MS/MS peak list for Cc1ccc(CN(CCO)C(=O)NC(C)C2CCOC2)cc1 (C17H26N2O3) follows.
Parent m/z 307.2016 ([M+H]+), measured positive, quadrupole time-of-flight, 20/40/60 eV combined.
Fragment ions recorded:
- 77.039 0.08
- 79.055 0.08
- 103.055 0.06
- 105.071 1.00
- 116.108 0.04
- 166.124 0.16
- 307.202 0.11
Ion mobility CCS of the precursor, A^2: 172.8
